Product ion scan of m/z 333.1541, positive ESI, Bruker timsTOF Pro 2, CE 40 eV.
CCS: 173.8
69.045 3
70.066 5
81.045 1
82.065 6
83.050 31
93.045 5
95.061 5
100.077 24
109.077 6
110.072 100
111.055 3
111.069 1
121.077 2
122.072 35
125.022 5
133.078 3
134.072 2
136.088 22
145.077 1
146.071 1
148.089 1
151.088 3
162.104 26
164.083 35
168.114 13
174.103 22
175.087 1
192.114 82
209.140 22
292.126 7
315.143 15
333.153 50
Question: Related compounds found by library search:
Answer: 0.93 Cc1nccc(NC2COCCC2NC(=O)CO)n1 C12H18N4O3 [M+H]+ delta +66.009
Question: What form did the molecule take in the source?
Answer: [M+H]+
Question: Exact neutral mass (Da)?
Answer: 332.1460
Question: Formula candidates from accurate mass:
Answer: C10H21N8O3P (-1.8 ppm), C14H19F3N4O2 (+2.4 ppm), C12H16N10O2 (+3.2 ppm), C14H27F3OS2 (+3.9 ppm), C9H26ClN6O3P (-7.3 ppm); 52 CHNOPSFCl formulas within 10 ppm
Question: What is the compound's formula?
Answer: C14H19F3N4O2
Question: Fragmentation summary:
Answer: 315.143 C14H18F3N4O+, 125.022 C4H4F3O+, 100.077 C5H10NO+, 83.050 C5H7O+, 82.065 C5H8N+
Question: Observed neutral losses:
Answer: H2O (water) to 315.143
Question: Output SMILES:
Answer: Cc1nccc(NC2COCCC2NC(=O)CCC(F)(F)F)n1
Question: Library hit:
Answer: 4,4,4-trifluoro-N-[(3S,4S)-3-[(2-methylpyrimidin-4-yl)amino]oxan-4-yl]butanamide
